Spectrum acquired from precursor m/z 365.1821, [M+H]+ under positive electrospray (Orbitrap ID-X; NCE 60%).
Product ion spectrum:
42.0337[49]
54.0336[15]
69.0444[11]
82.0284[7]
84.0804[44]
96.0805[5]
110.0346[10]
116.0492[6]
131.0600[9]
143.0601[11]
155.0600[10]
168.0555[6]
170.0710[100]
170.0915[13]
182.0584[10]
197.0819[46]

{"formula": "C18H20N8O", "groups": "amide; benzene ring; pyrazole", "smiles": "Cc1c(C(=O)Nc2[nH]nc3c2c(-c2ccccc2)nn3C)nnn1C(C)C"}
